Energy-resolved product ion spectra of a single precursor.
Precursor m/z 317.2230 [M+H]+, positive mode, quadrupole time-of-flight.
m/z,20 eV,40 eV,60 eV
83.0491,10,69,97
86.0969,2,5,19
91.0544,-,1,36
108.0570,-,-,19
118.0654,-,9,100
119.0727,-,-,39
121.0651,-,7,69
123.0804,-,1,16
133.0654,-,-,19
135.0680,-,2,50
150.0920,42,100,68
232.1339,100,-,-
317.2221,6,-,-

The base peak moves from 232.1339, C14H18NO2+, at the lowest energy to 118.0654, C8H8N+, at the highest.
Fragmentation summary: 232.1339 C14H18NO2+; 150.0920 C9H12NO+; 135.0680 C8H9NO+; 133.0654 C9H9O+; 123.0804 C8H11O+; 121.0651 C8H9O+; 119.0727 C8H9N+; 118.0654 C8H8N+
Formula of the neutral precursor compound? C19H28N2O2
Proposed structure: COc1ccc(C(CNC(=O)C2CC2C)N2CCCCC2)cc1
